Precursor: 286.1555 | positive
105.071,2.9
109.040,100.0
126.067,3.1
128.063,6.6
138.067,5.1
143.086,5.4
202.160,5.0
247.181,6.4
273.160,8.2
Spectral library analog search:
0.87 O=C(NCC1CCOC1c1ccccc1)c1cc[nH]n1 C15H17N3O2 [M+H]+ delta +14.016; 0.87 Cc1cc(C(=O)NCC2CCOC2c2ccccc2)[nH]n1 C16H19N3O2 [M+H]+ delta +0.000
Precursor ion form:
[M+H]+
What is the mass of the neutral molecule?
285.1477
So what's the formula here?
C16H19N3O2
Q: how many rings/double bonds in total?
9
Which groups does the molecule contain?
amide; benzene ring; pyrazole
Compound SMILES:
Cn1cc(C(=O)NCC2CCOC2c2ccccc2)cn1
Identified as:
1-methyl-N-{[(2S,3R)-2-phenyloxolan-3-yl]methyl}-1H-pyrazole-4-carboxamide
Which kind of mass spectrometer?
Bruker timsTOF Pro 2
CE:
20/40/60 eV combined
CCS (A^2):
168.6
